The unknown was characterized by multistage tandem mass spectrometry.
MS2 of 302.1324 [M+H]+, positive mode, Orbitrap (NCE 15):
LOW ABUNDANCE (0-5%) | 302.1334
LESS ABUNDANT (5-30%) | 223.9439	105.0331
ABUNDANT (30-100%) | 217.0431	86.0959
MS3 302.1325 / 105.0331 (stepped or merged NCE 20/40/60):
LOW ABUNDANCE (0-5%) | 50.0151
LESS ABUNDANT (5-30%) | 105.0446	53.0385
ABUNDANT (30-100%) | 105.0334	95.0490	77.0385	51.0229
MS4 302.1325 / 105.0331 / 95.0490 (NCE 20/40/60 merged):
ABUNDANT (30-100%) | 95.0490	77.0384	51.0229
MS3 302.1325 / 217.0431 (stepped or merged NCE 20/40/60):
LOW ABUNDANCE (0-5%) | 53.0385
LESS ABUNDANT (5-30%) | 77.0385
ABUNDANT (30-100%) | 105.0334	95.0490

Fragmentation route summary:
C16H20N3OS+, minus C9H15N3S gives C7H5O+
C16H20N3OS+, minus C5H11N gives C11H9N2OS+
formula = C16H19N3OS
smiles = O=C(Nc1ncc(CN2CCCCC2)s1)c1ccccc1
